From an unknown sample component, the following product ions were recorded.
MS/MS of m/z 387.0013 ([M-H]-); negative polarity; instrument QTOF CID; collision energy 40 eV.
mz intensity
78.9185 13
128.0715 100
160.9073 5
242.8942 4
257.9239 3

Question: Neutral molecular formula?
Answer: C14H17BrN2O4S
Question: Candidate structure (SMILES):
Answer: c1cc(Br)sc1C(=O)N(C)CC(=O)N1CCC(C(=O)O)CC1
